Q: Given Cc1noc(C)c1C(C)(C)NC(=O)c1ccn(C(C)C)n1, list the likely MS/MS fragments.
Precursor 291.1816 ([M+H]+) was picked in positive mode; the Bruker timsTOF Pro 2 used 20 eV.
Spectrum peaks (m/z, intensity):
peak_mz|rel_int|label
95.0245|4|C4H3N2O+
96.0814|5|C6H10N+
137.0713|100|C7H9N2O+
138.0916|71|C8H12NO+
154.0979|65|C7H12N3O+
194.1295|10|C10H16N3O+
291.1818|8|C15H23N4O2+
Ion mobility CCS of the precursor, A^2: 172.5
